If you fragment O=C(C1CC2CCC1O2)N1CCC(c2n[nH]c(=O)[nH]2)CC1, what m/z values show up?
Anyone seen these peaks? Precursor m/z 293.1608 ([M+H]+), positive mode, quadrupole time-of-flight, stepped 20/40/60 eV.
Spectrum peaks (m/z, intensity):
strong (>30%): 169.1087 293.1609
medium (5-30%): 77.0384 79.0542 97.0649 152.0822 195.0886 275.1514
